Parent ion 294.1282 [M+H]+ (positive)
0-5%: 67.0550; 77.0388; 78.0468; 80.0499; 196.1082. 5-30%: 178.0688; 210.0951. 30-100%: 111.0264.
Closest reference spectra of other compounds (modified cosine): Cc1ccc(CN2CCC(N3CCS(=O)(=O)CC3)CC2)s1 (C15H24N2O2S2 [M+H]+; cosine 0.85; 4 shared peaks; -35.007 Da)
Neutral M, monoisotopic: 293.1198
Identify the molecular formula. C14H19N3O2S
Key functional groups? methoxy; tertiary amine; pyrrolidine; thiophene
SMILES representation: COC1CC(c2nc(C)no2)N(CCc2cccs2)C1
Putative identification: 5-[(2R,4R)-4-methoxy-1-[2-(thiophen-2-yl)ethyl]pyrrolidin-2-yl]-3-methyl-1,2,4-oxadiazole
Instrument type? Bruker timsTOF Pro 2
Collision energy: 40 eV
CCS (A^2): 162.1
